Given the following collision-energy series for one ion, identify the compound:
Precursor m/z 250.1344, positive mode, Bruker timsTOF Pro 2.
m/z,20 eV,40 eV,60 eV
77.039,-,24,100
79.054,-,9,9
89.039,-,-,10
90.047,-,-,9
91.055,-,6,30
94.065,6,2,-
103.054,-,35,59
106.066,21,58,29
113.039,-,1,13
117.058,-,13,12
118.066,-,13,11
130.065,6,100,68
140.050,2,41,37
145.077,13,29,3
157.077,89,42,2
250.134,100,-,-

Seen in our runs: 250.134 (C16H16N3+) tops the low-energy scan, 77.039 (C6H5+) tops the high-energy scan.
Adduct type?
[M+H]+
Deduce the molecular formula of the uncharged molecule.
C16H15N3
Give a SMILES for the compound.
c1ccc(NCc2c[nH]nc2-c2ccccc2)cc1
